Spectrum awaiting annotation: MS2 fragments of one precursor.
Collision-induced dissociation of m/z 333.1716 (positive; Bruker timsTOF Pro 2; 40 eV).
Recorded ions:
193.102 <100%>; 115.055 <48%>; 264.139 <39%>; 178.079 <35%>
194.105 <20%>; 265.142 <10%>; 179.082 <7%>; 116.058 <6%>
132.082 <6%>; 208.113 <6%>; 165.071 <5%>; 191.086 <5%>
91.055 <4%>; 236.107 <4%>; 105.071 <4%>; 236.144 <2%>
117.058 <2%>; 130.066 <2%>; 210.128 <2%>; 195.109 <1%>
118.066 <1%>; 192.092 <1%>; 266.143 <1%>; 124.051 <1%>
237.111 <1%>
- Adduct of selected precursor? [M+H]+
- Anyone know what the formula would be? C20H20N4O
- What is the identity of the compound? 1-(4-phenyl-1,2,3,4-tetrahydroisoquinolin-2-yl)-3-(1H-1,2,4-triazol-1-yl)propan-1-one
- What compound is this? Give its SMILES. O=C(CCn1cncn1)N1Cc2ccccc2C(c2ccccc2)C1
